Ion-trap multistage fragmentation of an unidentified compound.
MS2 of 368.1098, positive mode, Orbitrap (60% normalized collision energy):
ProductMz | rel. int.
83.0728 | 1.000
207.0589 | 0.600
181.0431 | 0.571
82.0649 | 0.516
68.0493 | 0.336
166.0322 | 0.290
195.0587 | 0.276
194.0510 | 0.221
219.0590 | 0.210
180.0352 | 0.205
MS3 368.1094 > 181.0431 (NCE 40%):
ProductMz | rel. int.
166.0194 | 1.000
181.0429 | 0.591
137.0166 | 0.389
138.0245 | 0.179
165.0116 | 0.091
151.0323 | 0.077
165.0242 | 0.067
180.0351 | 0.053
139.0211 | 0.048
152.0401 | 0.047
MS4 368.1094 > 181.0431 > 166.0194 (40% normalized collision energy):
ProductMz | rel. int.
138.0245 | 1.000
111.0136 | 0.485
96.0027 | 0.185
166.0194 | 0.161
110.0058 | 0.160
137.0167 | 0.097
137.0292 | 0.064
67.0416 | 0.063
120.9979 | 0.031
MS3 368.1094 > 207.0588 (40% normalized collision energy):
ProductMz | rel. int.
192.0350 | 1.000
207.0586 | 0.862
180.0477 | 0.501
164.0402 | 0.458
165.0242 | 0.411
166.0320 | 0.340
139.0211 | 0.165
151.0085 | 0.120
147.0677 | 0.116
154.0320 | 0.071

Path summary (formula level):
C16H22N3O3S2+ -(C8H13NO2S)-> C8H9N2OS+ -(CH3)-> C7H6N2OS+
C16H22N3O3S2+ -(C6H11NO2S)-> C10H11N2OS+
1. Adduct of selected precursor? [M+H]+
2. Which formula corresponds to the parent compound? C16H21N3O3S2
3. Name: 2-[4-(cyclopropanesulfonyl)-1,4-diazepan-1-yl]-5-methoxy-1,3-benzothiazole
4. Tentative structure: COc1ccc2sc(N3CCCN(S(=O)(=O)C4CC4)CC3)nc2c1
